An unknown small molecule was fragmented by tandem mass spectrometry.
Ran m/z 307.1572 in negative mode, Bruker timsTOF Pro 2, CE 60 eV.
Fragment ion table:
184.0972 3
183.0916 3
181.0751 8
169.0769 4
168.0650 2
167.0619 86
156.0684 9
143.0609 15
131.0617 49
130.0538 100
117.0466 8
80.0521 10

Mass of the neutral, [M-H]- basis: 307.1572 + 1.0073 = 308.1645 Da
Taking C18H20N4O from the 24 candidates at 10 ppm (+2.5 ppm error, RDBE 11).
Going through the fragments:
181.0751 C12H9N2-, loss of C6H10N2O
167.0619 C11H7N2-, loss of C7H12N2O
156.0684 C10H8N2-, loss of C8H11N2O
143.0609 C9H7N2-, loss of C9H12N2O
131.0617 C8H7N2-, loss of C10H12N2O
130.0538 C8H6N2-, loss of C10H13N2O
80.0521 C5H6N-, loss of C13H13N3O
Putative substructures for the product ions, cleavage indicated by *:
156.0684 *CCC(*)c1nc2ccccc2[nH]1
143.0609 *CC(*)c1nc2ccccc2[nH]1
131.0617 *C(*)c1nc2ccccc2[nH]1
130.0538 *C(*)c1nc2ccccc2[nH]1
With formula C18H20N4O, the structure that explains the spectrum is c12ccccc1nc(C1CCCCN1C(=O)c1cccn1C)[nH]2.
